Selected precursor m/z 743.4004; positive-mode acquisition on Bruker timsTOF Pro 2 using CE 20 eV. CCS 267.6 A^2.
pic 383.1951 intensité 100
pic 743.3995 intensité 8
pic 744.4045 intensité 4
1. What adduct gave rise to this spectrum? [2M+Na]+
2. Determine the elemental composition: C20H28N2O4
3. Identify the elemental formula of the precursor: C40H56N4NaO8+
4. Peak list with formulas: 383.1951 C20H28N2NaO4+
